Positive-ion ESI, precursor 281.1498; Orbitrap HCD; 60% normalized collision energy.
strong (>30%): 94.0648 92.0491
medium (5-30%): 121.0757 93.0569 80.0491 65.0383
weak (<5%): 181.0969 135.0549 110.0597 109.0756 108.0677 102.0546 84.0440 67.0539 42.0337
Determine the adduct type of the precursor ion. [M+H]+. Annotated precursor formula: C14H21N2O4+. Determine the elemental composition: C14H20N2O4. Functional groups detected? carboxylic acid, carbamate, pyridine. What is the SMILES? CC(C)(C)OC(=O)N(CCC(=O)O)Cc1cccnc1.
